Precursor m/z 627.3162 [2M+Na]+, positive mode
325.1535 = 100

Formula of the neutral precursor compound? C17H22N2O3
Which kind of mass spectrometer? Bruker timsTOF Pro 2
Collision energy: 20 eV
Collision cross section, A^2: 242.4
